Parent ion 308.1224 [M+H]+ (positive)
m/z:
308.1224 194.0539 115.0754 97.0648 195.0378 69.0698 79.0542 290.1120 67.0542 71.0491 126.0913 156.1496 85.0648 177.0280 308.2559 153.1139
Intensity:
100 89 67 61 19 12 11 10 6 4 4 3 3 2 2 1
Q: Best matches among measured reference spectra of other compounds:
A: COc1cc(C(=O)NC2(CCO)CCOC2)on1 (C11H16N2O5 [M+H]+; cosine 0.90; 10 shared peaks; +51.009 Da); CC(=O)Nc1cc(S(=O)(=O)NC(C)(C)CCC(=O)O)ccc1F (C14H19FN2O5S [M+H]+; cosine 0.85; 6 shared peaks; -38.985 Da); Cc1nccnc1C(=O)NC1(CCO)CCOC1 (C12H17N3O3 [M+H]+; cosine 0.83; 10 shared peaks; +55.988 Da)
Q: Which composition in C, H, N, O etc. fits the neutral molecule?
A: C12H16F3N3O3
Q: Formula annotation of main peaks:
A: 194.0539 C6H7F3N3O+; 115.0754 C6H11O2+; 97.0648 C6H9O+; 79.0542 C6H7+; 69.0698 C5H9+
Q: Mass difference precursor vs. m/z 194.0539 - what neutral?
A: C6H10O2
Q: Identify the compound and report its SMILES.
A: Cc1c(C(=O)NC2(CCO)CCOC2)n[nH]c1C(F)(F)F
Q: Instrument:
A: Orbitrap ID-X
Q: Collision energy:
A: NCE 20%
